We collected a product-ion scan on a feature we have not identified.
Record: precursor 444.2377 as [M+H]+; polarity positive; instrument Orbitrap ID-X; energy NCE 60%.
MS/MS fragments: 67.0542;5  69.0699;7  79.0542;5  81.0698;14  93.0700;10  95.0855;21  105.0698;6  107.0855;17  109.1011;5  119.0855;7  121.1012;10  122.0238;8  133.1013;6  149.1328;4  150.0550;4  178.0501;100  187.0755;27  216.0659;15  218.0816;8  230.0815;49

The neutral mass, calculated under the [M+H]+ assumption, is 444.2377 - 1.0073 = 443.2304 Da.
The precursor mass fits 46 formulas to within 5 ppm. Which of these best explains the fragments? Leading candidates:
C25H33NO6 -0.8 ppm, 100%
C16H35FN5O6P -1.1 ppm, 90%
C17H36F2N5O2PS +2.0 ppm, 96%
Going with C25H33NO6 here - most fragments fit it, -0.8 ppm off, RDBE 10.
Fragment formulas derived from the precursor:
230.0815 C13H12NO3+, loss of C12H22O3
187.0755 C12H11O2+, loss of C13H23NO4
178.0501 C9H8NO3+, loss of C16H26O3
107.0855 C8H11+, loss of C17H23NO6
95.0855 C7H11+, loss of C18H23NO6
Annotated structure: Chartarlactam K (C25H33NO6), CC(=O)OC1C(O)CC2(C)C(CCC(C)C23Cc2c(O)cc4c(c2O3)CNC4=O)C1(C)C
Chemotaxonomic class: Isoindoles and derivatives / Isoindoles
Has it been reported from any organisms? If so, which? Stachybotrys chartarum
